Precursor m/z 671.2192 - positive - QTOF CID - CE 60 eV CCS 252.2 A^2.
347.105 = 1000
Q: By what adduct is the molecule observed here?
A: [2M+Na]+
Q: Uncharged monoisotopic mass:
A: 324.1144
Q: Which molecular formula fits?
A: C15H20N2O4S
